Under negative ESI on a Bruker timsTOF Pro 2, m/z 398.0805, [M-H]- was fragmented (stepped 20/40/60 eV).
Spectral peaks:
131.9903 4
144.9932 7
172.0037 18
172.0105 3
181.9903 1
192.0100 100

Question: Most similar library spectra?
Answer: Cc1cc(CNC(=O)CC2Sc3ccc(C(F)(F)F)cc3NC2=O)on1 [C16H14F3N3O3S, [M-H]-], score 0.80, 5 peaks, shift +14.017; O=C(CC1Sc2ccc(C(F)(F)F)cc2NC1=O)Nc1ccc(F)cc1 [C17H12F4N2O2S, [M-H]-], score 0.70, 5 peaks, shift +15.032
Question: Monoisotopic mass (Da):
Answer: 399.0864
Question: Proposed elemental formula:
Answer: C17H16F3N3O3S
Question: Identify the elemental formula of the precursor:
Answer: C17H15F3N3O3S-
Question: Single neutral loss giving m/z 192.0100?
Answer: C10H10N2O3
Question: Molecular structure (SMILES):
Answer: Cc1noc(C)c1CNC(=O)CC1Sc2ccc(C(F)(F)F)cc2NC1=O
